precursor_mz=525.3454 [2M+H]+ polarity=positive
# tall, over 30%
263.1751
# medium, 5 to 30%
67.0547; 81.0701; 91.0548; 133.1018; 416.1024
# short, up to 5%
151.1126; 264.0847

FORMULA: C15H22N2O2
SMILES: Cc1conc1CNC(=O)C1CC1C1CCCCC1
INSTRUMENT: Bruker timsTOF Pro 2
COLLISION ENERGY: stepped 20/40/60 eV
CCS: 227.9
